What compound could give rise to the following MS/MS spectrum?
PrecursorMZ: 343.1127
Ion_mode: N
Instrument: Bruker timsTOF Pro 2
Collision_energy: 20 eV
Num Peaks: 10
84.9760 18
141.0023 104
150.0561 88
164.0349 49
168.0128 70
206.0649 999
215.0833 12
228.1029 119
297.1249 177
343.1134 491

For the [M-H]- case the neutral comes to 343.1127 + 1.0073 = 344.1200 Da.
Considering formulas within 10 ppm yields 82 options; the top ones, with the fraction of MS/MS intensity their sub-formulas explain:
C18H20N2O3S +1.5 ppm, 100%
C15H21FN2O4S -1.8 ppm, 100%
C13H21ClN6OS +4.0 ppm, 100%
Result: C18H20N2O3S (+1.5 ppm, RDBE 10). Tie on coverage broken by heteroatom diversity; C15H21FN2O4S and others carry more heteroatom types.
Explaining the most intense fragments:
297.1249 C17H17N2O3-, loss of CH2S
206.0649 C11H12NOS-, loss of C7H7NO2
168.0128 C7H6NO2S-, loss of C11H13NO
164.0349 C8H6NO3-, loss of C10H13NS
150.0561 C8H8NO2-, loss of C10H11NOS
Verdict: Cc1ccc(NC(=O)C2CSCN2C(=O)c2ccc(C)o2)c(C)c1 (formula C18H20N2O3S).
